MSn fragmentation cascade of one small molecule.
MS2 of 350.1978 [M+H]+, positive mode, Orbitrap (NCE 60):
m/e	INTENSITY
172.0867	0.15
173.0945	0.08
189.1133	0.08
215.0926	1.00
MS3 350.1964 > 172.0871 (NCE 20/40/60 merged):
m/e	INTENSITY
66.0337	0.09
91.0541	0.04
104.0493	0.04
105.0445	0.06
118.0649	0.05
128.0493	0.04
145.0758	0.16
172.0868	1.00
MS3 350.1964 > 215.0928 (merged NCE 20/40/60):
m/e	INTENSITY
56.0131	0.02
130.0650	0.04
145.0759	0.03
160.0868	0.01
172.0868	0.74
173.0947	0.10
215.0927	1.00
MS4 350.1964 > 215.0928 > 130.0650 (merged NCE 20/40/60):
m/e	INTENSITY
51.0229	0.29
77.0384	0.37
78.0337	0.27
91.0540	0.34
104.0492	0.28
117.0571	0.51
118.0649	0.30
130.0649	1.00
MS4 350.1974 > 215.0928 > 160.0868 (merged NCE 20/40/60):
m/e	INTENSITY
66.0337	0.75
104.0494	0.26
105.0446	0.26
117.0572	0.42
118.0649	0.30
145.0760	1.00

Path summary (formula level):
C20H24N5O+ -(C10H14N2O)-> C10H10N3+
C20H24N5O+ -(C9H13N)-> C11H11N4O+ -(C2HNO)-> C9H10N3+
What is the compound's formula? C20H23N5O. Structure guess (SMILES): Cn1nc(-c2cccnc2)cc1CNC(=O)NCCCc1ccccc1.
